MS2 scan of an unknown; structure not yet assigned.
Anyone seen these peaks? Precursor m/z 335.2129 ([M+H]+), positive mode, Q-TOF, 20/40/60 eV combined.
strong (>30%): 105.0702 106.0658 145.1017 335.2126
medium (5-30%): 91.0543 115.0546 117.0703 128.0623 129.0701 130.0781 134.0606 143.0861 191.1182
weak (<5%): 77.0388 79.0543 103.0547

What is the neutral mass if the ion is [M+H]+? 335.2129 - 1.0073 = 334.2056 Da.
Mass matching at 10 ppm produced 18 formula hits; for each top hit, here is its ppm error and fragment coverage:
C19H27FN2O2 -0.1 ppm, 100%
C22H26N2O +3.3 ppm, 100%
C19H30N2OS -6.8 ppm, 100%
C15H23FN8 +7.9 ppm, 85%
Fragment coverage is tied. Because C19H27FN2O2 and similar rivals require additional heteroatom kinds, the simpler C22H26N2O is chosen (+3.3 ppm; RDBE 11).
Observed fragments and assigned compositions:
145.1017 C11H13+, loss of C11H14N2O
134.0606 C8H8NO+, loss of C14H19N
130.0781 C10H10+, loss of C12H17N2O
106.0658 C7H8N+, loss of C15H19NO
105.0702 C8H9+, loss of C14H18N2O
Fragmentation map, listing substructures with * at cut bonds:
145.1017 *C1CC(c2ccccc2C)C1
134.0606 *Cc1ccc(C(N)=O)cc1
130.0781 *c1ccccc1C1CC(*)C1
106.0658 *C1CC(N(*)C2CC2)C1
Output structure Cc1ccccc1C1CC(N(Cc2ccc(C(N)=O)cc2)C2CC2)C1, formula C22H26N2O.
